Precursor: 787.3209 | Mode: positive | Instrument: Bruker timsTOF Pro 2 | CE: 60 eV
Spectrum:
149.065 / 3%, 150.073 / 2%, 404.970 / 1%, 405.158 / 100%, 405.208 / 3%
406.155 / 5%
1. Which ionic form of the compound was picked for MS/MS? [2M+Na]+
2. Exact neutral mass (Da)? 382.1675
3. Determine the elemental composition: C17H26N4O4S
4. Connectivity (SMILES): CN(C)c1ccc(C(=O)N2CCCC(S(=O)(=O)N3CCOCC3)C2)cn1
